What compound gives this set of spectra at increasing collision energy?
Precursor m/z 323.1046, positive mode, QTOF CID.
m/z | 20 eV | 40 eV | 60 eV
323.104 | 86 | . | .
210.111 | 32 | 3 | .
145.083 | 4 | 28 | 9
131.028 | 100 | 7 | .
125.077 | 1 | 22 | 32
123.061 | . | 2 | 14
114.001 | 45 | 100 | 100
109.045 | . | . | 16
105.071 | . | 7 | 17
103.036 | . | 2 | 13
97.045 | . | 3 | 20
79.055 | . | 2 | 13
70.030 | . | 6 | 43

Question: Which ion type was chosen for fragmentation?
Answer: [M+H]+
Question: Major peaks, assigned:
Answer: 145.083 C8H11F2+, 109.045 C7H6F+, 103.036 C5H5F2+, 97.045 C6H6F+, 70.030 C3H4NO+
Question: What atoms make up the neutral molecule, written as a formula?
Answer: C13H17F3N2O2S
Question: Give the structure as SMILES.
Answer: O=C(CC1CCC(C(F)(F)F)CC1)NCc1csc(=O)[nH]1
